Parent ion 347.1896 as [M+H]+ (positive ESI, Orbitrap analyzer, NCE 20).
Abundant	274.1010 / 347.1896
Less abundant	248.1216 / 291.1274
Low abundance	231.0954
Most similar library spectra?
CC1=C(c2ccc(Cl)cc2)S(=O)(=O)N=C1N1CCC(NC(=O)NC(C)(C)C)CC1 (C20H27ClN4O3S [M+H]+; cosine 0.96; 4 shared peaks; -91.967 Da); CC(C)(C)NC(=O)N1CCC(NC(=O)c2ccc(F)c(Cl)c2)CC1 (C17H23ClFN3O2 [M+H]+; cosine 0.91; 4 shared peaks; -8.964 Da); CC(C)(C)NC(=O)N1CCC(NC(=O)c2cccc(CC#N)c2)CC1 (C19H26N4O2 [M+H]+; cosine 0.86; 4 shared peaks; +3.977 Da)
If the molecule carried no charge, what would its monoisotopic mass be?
346.1827
MolecularFormula:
C18H26N4OS
What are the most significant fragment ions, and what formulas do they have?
291.1274 C14H19N4OS+; 274.1010 C14H16N3OS+; 248.1216 C13H18N3S+
Assigned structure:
CC(C)(C)NC(=O)NCC1CCN(c2nc3ccccc3s2)CC1
